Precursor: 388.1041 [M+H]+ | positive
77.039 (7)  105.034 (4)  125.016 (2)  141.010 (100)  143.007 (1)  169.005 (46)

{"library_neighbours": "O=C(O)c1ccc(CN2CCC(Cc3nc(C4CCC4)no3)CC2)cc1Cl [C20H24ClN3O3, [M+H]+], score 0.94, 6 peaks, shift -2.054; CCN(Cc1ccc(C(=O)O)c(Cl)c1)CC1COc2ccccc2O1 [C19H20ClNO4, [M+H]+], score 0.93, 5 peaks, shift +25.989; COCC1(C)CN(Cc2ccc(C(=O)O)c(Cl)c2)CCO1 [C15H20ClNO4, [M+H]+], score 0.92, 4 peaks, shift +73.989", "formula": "C17H17ClF3N3O2", "fragments": "169.005 C8H6ClO2+, 141.010 C7H6ClO+, 105.034 C7H5O+, 77.039 C6H5+", "rdbe": "9", "smiles": "O=C(O)c1ccc(CN2CCC(n3ccc(C(F)(F)F)n3)CC2)cc1Cl", "instrument": "Bruker timsTOF Pro 2", "collision_energy": "60 eV", "ccs": "184.3"}
